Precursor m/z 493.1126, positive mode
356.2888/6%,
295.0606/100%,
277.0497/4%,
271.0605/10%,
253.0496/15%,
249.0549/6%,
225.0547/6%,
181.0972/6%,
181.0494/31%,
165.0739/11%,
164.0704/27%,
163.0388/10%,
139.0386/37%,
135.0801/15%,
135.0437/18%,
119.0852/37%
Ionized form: [M+H]+
Candidate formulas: C26H20O10 (-0.7 ppm), C20H19ClF2N8OS (-1.2 ppm), C23H23ClF5O2P (+1.8 ppm), C13H19F3N6O11 (-2.2 ppm), C20H21F5N4OS2 (-4.8 ppm); 258 CHNOPSFCl formulas within 5 ppm
Molecular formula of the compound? C26H20O10
Write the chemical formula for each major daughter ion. 295.0606 C17H11O5+; 277.0497 C17H9O4+; 249.0549 C16H9O3+; 225.0547 C14H9O3+; 181.0494 C9H9O4+; 163.0388 C9H7O3+; 135.0437 C8H7O2+
What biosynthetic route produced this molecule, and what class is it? Shikimates and Phenylpropanoids > Lignans
Name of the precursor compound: Salvianolic acid C
Structure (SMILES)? O=C(C=Cc1ccc(O)c2oc(-c3ccc(O)c(O)c3)cc12)OC(Cc1ccc(O)c(O)c1)C(=O)O
What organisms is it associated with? Salvia miltiorrhiza, Salvia prionitis, Salvia cavaleriei, Salvia officinalis and others
Which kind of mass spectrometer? Orbitrap ID-X
CE: 30% (normalized)
